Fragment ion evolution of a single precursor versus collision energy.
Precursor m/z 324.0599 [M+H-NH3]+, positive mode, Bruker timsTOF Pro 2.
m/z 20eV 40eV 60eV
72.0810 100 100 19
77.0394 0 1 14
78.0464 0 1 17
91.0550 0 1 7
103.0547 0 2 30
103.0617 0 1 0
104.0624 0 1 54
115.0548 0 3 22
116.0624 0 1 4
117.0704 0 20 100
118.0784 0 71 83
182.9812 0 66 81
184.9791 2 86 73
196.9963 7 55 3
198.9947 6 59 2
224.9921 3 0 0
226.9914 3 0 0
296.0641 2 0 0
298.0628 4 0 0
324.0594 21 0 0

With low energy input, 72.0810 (C4H10N+) is the prominent product ion; with high energy input, 117.0704 (C9H9+) is.
FRAGMENTS	196.9963 C9H10Br+, 182.9812 C8H8Br+, 118.0784 C9H10+, 117.0704 C9H9+, 115.0548 C9H7+, 104.0624 C8H8+, 103.0547 C8H7+, 77.0394 C6H5+
FORMULA	C15H21BrN2O2
SMILES	O=C(N)CN(C(=O)CCc1ccc(Br)c(C)c1)C(C)C
